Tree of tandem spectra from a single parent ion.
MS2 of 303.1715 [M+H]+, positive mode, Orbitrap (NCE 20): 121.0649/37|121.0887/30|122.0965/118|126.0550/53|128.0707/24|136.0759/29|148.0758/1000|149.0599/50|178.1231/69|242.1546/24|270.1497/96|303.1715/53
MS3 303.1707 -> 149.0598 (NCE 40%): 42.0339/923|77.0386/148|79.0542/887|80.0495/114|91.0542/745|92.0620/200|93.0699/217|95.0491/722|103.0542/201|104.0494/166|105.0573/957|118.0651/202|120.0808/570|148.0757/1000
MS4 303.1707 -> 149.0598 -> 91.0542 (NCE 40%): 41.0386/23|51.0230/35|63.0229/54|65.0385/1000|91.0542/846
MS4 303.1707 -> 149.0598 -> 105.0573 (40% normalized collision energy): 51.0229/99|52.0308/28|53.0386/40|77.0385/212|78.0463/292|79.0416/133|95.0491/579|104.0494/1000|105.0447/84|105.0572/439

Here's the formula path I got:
C17H23N2O3+ -(C8H14N2O)-> C9H9O2+ -(C2H2O2)-> C7H7+
Formula: C17H22N2O3
Name: trichostatin A
Smiles: N(C)(C)c1ccc(C(=O)C(C)C=C(C)C=CC(=O)NO)cc1
